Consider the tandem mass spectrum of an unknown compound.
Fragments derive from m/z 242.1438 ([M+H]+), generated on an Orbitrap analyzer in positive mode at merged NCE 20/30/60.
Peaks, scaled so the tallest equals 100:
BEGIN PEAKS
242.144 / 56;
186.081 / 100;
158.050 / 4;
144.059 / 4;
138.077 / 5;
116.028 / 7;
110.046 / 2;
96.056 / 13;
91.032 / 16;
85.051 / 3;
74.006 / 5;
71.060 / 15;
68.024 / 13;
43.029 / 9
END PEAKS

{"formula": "C10H19N5S", "class": "Triazines / 1,3,5-triazines", "smiles": "CCNc1nc(NC(C)(C)C)nc(SC)n1", "name": "Terbutryn"}
